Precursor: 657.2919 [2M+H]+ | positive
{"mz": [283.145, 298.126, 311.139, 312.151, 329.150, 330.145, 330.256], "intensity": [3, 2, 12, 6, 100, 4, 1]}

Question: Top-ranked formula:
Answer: C18H20N2O4
Question: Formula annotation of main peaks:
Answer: 329.150 C18H21N2O4+; 311.139 C18H19N2O3+
Question: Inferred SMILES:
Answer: COCc1cccc(C=Cc2nc(C)c(CCC(=O)O)c(=O)[nH]2)c1
Question: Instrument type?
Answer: Bruker timsTOF Pro 2
Question: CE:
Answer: 40 eV
Question: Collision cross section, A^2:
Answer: 235.2
